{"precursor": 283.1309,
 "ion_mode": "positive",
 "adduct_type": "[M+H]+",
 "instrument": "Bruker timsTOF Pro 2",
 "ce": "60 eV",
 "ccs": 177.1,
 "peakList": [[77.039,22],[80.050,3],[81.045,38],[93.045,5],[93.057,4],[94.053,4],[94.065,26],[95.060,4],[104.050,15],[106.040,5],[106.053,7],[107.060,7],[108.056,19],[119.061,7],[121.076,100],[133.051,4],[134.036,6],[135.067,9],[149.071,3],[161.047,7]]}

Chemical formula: C14H14N6O
Assigned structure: O=C(Nc1ccc2nncn2c1)C1CCn2cncc2C1
